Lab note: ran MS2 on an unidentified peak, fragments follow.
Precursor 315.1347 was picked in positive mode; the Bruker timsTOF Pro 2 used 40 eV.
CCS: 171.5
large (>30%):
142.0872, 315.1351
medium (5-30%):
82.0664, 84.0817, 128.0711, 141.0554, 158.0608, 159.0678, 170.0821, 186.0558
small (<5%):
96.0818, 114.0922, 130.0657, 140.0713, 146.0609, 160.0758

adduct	[M+H]+
precursor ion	C17H19N2O4+
formula	C17H18N2O4
rdbe	10
groups	carboxylic acid, amide, benzene ring, pyridine, pyrrolidine
smiles	CC1(C(=O)O)CCN(C(=O)Cn2ccc(=O)c3ccccc32)C1
name	3-methyl-1-[2-(4-oxo-1,4-dihydroquinolin-1-yl)acetyl]pyrrolidine-3-carboxylic acid
